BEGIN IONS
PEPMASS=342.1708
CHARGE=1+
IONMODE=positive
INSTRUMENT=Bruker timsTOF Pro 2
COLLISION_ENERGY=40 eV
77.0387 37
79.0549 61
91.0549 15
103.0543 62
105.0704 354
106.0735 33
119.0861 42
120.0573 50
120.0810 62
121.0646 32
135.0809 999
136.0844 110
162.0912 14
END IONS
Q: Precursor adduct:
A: [M+H]+
Q: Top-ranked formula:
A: C20H23NO4
Q: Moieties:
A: carboxylic acid, amide, methoxy, benzene ring
Q: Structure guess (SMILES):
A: COc1ccccc1C(C)NC(=O)CC(C)(C(=O)O)c1ccccc1
